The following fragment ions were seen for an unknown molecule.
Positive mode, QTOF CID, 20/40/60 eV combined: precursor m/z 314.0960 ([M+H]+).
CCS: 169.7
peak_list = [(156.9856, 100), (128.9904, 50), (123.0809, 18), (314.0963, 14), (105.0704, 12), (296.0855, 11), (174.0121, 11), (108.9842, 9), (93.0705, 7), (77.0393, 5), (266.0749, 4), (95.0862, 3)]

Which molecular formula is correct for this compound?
C15H17ClFNO3
Q: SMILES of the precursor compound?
O=C(NC1CC(O)C12CCOCC2)c1ccc(Cl)c(F)c1
